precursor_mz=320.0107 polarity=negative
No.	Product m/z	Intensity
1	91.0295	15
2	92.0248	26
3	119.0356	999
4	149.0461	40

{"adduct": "[M-H]-", "neutral_mass": "321.0184", "formula": "C13H9Cl2N5O", "precursor_ion": "C13H8Cl2N5O-", "groups": "amide; benzene ring; aryl chloride", "smiles": "O=C(NCc1ccc(Cl)cc1Cl)c1ccc2nncn2n1", "instrument": "Orbitrap ID-X", "collision_energy": "NCE 30"}
